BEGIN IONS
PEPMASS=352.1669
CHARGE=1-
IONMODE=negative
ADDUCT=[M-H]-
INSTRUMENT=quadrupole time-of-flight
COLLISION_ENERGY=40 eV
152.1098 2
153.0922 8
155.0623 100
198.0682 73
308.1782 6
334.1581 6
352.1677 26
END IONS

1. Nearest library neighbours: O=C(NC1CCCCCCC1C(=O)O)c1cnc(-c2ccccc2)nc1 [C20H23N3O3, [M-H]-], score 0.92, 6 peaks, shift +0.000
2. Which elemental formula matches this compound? C20H23N3O3
3. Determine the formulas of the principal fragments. 334.1581 C20H20N3O2-; 308.1782 C19H22N3O-; 198.0682 C11H8N3O-; 155.0623 C10H7N2-; 153.0922 C9H13O2-
4. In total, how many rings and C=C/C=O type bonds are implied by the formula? 11
5. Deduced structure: O=C(NC1CCCCCCC1C(=O)O)c1ccc(-c2ccccn2)nc1
